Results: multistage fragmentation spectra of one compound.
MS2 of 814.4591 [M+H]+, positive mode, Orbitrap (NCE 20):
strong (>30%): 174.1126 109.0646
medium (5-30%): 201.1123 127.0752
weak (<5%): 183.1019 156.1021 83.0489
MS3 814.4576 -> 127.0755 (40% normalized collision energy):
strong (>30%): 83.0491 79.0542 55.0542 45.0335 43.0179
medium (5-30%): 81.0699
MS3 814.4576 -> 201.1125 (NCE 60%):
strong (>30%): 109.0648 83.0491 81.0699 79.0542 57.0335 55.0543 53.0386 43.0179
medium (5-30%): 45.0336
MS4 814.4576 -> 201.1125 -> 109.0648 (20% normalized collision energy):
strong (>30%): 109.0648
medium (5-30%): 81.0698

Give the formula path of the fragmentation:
C41H68NO15+ -(C34H57NO13)-> C7H11O2+
C41H68NO15+ -(C31H51NO11)-> C10H17O4+ -(C3H8O3)-> C7H9O+
Molecular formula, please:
C41H67NO15
Compound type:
Carbohydrates and carbohydrate conjugates
NP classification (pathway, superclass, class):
Polyketides > Macrolides > Erythromycins
Which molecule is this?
Midecamycin
Q: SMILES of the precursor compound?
CCC(=O)OC1CC(=O)OC(C)CC=CC=CC(O)C(C)CC(CC=O)C(OC2OC(C)C(OC3CC(C)(O)C(OC(=O)CC)C(C)O3)C(N(C)C)C2O)C1OC
Genus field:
Streptomyces
